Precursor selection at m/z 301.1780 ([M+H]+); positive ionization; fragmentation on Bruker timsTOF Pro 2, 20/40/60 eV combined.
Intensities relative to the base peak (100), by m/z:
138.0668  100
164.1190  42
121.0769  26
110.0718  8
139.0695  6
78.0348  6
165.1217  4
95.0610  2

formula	C15H20N6O
smiles	Cc1cc(NC(=O)N2CCN(c3ccccn3)CC2)nn1C
